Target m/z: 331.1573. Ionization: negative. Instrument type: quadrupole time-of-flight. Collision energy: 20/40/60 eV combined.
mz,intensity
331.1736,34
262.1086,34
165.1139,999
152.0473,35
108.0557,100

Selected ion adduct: [M-H]-. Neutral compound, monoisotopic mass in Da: 332.1649. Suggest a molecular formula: C17H21FN4O2. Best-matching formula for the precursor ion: C17H20FN4O2-. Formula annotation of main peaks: 165.1139 C8H13N4-; 108.0557 C5H6N3-. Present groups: amide, methoxy, benzene ring, piperidine, aryl fluoride. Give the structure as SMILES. COc1ccc(F)cc1CC(=O)N1CCCCC1c1n[nH]c(C)n1. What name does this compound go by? 2-(5-fluoro-2-methoxyphenyl)-1-[2-(5-methyl-1H-1,2,4-triazol-3-yl)piperidin-1-yl]ethan-1-one.
